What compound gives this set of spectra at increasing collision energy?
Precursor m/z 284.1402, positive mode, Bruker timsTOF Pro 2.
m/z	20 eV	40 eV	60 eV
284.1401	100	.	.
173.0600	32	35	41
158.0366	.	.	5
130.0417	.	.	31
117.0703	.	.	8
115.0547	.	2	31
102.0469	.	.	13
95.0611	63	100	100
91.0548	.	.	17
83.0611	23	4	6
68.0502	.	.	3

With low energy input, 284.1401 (C16H18N3O2+) is the prominent product ion; with high energy input, 95.0611 (C5H7N2+) is.
{"adduct": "[M+H]+", "fragments": "173.0600 C11H9O2+; 115.0547 C9H7+; 102.0469 C8H6+; 95.0611 C5H7N2+; 91.0548 C7H7+; 83.0611 C4H7N2+", "formula": "C16H17N3O2", "smiles": "CCc1ccc2occ(C(=O)NCc3ccnn3C)c2c1"}
